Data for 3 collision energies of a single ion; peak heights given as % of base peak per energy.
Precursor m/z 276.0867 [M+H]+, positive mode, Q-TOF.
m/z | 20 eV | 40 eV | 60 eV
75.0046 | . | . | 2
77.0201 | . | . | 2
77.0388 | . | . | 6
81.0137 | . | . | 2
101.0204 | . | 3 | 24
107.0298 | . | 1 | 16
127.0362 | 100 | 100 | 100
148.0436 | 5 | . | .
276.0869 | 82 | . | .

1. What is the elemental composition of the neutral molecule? C12H15F2NO2S
2. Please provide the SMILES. O=S1(=O)CCCC1CNCc1c(F)cccc1F
